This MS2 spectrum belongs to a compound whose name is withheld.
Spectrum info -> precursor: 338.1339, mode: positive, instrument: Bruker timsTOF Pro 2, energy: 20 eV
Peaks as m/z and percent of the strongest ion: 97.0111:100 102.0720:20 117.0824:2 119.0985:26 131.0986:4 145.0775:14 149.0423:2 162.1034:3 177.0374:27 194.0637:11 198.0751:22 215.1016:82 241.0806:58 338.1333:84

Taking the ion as [M+H]+, the neutral mass is 338.1339 - 1.0073 = 337.1266 Da.
formula_candidates=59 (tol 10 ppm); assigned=C16H20FN3O2S; error=+1.8 ppm; rdbe=8
Explained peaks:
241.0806 C11H14FN2OS+, loss of C5H7NO
215.1016 C10H16FN2S+, loss of C6H5NO2
198.0751 C10H13FNS+, loss of C6H8N2O2
119.0985 C5H12FN2+, loss of C11H9NO2S
97.0111 C5H5S+, loss of C11H16FN3O2
Structural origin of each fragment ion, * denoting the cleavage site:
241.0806 *C(=O)NCC1CC(F)CN1Cc1cccs1
215.1016 *NCC1CC(F)CN1Cc1cccs1
198.0751 *CC1CC(F)CN1Cc1cccs1
119.0985 *NCC1CC(F)CN1*
The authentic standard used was 3-{[(2S,4S)-4-fluoro-1-[(thiophen-2-yl)methyl]pyrrolidin-2-yl]methyl}-1-[(furan-3-yl)methyl]urea, C16H20FN3O2S, SMILES O=C(NCc1ccoc1)NCC1CC(F)CN1Cc1cccs1.
